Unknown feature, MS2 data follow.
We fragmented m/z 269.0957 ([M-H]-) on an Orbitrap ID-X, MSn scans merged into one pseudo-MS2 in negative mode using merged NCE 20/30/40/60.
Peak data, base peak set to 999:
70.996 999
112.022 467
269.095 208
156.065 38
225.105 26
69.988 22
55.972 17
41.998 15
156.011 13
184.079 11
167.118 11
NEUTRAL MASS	270.1038
PRECURSOR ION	C12H17N2O3S-
FRAGMENTS	156.065 C7H10NO3-; 112.022 C5H6NS-
FORMULA	C12H18N2O3S
GROUPS	carboxylic acid, amide, thiazole
SMILES	CCC(C)C(NC(=O)c1sc(C)nc1C)C(=O)O
